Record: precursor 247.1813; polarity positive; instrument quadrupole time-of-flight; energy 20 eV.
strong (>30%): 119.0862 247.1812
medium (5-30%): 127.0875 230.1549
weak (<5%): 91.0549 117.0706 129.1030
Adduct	[M+H]+
Formula	C15H22N2O
Smiles	CCc1ccc(CN2CC(C)C(C(N)=O)C2)cc1
